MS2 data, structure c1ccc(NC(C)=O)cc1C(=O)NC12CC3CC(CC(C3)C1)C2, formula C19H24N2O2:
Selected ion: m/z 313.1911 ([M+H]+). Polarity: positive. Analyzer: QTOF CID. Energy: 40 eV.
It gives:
strong (>30%): 135.1175
medium (5-30%): 79.0547 93.0703 107.0860
weak (<5%): 77.0390
Collision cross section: 181.3
